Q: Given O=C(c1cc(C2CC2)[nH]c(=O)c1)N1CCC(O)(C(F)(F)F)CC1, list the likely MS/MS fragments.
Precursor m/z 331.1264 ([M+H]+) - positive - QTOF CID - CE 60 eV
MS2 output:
#ProductMz,height,ion
268.0949,16,
150.0532,20,C6H7F3N+
136.0760,31,C8H10NO+
135.0681,47,C8H9NO+
134.0606,18,C8H8NO+
118.0653,54,C8H8N+
117.0576,59,C8H7N+
116.0499,48,C8H6N+
115.0358,19,C6H5F2+
108.0450,16,
106.0656,21,C7H8N+
93.0705,22,
91.0550,100,
89.0390,26,
79.0548,17,
77.0392,26,
